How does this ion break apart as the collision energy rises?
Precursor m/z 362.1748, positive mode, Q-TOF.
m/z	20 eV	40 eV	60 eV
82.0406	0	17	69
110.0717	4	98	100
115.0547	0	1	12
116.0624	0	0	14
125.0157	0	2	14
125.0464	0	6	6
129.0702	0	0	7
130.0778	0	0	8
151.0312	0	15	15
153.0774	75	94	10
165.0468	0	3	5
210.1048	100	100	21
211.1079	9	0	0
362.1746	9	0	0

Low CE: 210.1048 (C12H17ClN+) most intense. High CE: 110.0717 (C5H8N3+) most intense.
- What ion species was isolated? [M+H]+
- Formula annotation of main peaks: 210.1048 C12H17ClN+, 153.0774 C6H9N4O+, 151.0312 C9H8Cl+, 125.0157 C7H6Cl+, 116.0624 C9H8+, 115.0547 C9H7+, 110.0717 C5H8N3+, 82.0406 C3H4N3+
- what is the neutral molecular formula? C18H24ClN5O
- Predicted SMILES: CCn1ncnc1CNC(=O)N1CCC(C)(c2cccc(Cl)c2)CC1
